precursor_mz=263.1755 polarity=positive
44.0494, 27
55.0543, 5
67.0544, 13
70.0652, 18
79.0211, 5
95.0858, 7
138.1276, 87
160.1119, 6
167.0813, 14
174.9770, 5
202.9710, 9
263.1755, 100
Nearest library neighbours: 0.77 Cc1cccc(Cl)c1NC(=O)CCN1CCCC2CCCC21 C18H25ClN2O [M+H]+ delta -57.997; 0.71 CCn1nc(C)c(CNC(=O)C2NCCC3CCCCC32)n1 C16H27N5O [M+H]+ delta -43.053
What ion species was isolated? [M+H-H2O]+
Formula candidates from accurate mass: C15H24N2O3 (+0.3 ppm), C8H24N8OS (-2.1 ppm), C9H25N6O2P (+4.0 ppm); 6 CHNOPSFCl formulas within 5 ppm
Which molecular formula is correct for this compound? C15H24N2O3
Sum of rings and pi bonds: 5
Can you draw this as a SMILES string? CC(C)(O)C1CCN(Cc2noc3c2COCC3)CC1
Instrument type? Orbitrap ID-X
Which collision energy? stepped or merged NCE 20/30/60
